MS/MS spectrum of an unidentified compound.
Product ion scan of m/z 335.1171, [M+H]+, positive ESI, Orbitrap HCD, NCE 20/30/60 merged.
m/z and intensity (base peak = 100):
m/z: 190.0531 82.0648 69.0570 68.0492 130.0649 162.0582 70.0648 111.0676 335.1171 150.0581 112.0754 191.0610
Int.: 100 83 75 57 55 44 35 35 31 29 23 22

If [M+H]+ is correct, the neutral compound is 335.1171 - 1.0073 = 334.1098 Da.
40 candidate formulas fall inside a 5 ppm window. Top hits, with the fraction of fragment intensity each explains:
C15H18N4O3S -0.4 ppm, 100%
C13H12F2N8O -1.2 ppm, 100%
C15H15F5N2O -1.9 ppm, 100%
C10H13F3N8O2 -4.6 ppm, 100%
Tied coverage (C15H18N4O3S / C13H12F2N8O). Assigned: C15H18N4O3S | -0.4 ppm | RDBE 9
Product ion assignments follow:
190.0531 C7H12NO3S+, loss of C8H7N3
162.0582 C6H12NO2S+, loss of C9H7N3O
82.0648 C5H8N+, loss of C10H11N3O3S
69.0570 C4H7N+, loss of C11H12N3O3S
68.0492 C4H6N+, loss of C11H13N3O3S
Fragment-to-structure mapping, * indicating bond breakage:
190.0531 *CC(=O)N1CCC(S(C)(=O)=O)C1
69.0570 *C1CCN(*)C1
68.0492 *C1CCN(*)C1
Output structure CS(=O)(=O)C1CCN(C(=O)Cn2cc(-c3ccccc3)nn2)C1, formula C15H18N4O3S.
